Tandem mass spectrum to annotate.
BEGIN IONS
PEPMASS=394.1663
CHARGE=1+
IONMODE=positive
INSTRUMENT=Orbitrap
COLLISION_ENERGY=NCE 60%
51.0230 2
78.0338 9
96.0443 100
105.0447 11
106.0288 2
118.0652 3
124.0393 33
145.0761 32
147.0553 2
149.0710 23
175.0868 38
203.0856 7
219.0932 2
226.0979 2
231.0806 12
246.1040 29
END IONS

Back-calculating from [M+H]+, 394.1663 - 1.0073 yields a neutral mass of 393.1590 Da.
formula_candidates=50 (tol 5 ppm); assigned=C21H20FN5O2; error=-2.7 ppm; rdbe=14
Going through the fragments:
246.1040 C13H13FN3O+, loss of C8H8N2O
175.0868 C10H11N2O+, loss of C11H10FN3O
149.0710 C8H9N2O+, loss of C13H12FN3O
145.0761 C9H9N2+, loss of C12H12FN3O2
105.0447 C6H5N2+, loss of C15H16FN3O2
96.0443 C5H6NO+, loss of C16H15FN4O
78.0338 C5H4N+, loss of C16H17FN4O2
Substructure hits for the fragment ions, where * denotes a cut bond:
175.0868 *CCN(CC*)C(=O)c1ccccn1
78.0338 *c1ccccn1
Candidate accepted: COc1ccc(-c2ncnc(N3CCN(C(=O)c4ccccn4)CC3)c2F)cc1, C21H20FN5O2.
Other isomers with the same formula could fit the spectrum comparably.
